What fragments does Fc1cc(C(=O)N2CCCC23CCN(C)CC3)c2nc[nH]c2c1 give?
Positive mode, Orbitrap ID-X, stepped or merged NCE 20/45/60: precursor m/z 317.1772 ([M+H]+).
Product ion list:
44.0493 20
55.0540 3
58.0648 3
67.0539 16
70.0648 4
93.0695 3
95.0852 35
96.0805 4
135.0352 3
138.1276 4
153.0457 3
163.0301 10
163.0421 4
180.0569 14
181.0409 79
192.0569 14
274.1356 20
317.1774 100
